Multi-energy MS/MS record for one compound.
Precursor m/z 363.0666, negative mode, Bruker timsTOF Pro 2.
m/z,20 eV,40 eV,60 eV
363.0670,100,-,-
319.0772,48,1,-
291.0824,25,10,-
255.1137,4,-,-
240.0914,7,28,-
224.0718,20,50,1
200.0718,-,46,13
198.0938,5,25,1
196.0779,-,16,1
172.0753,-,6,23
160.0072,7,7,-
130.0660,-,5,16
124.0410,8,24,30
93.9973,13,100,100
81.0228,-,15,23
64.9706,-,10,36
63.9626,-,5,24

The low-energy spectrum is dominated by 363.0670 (C16H15N2O6S-), the high-energy spectrum by 93.9973 (CH4NO2S-).
Q: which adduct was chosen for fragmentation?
[M-H]-
Label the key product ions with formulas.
319.0772 C15H15N2O4S-; 291.0824 C14H15N2O3S-; 224.0718 C14H10NO2-; 200.0718 C12H10NO2-; 198.0938 C13H12NO-; 196.0779 C13H10NO-; 172.0753 C11H10NO-; 130.0660 C9H8N-
Which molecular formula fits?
C16H16N2O6S
Write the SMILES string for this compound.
CNS(=O)(=O)c1ccc(C(=O)N2Cc3ccccc3CC2C(=O)O)o1
